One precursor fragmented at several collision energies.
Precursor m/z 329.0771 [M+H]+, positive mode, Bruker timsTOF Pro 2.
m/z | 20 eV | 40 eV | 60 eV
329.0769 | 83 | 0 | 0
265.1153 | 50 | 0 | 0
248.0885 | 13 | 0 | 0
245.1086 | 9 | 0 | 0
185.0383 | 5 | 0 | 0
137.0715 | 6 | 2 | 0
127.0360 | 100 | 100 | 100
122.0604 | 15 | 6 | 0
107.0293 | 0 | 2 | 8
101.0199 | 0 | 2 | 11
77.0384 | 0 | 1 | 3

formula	C14H14F2N2O3S
smiles	COc1cccc(CNS(=O)(=O)Cc2c(F)cccc2F)n1
name	1-(2,6-difluorophenyl)-N-[(6-methoxypyridin-2-yl)methyl]methanesulfonamide
